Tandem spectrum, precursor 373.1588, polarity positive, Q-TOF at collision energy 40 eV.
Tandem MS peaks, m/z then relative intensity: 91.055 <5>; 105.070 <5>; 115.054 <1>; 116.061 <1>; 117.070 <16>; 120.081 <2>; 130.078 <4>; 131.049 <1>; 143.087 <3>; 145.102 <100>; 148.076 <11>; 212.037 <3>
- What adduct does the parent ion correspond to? [M+H]+
- Propose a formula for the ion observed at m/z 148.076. C9H10NO+
- Proposed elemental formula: C20H24N2O3S
- Candidate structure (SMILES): c1(S(N)(=O)=O)cc(C)c(C)c(C(=O)NC2CC(C)(C)c3ccccc32)c1
